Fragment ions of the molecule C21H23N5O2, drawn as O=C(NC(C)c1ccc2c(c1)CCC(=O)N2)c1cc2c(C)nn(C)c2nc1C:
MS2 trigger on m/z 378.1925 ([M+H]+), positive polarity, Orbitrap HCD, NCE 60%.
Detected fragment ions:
mz = [55.0177, 92.0493, 118.0650, 119.0602, 132.0807, 133.0758, 146.0600, 146.0965, 160.0869, 162.1029, 174.0914, 188.0820, 205.1086];
intensity = [26, 7, 6, 7, 18, 8, 10, 13, 95, 6, 90, 100, 14];
